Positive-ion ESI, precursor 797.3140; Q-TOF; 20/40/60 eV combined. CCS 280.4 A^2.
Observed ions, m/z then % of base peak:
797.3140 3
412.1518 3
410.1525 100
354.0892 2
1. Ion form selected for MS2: [2M+Na]+
2. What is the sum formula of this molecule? C20H25N3O3S
3. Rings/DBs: 10
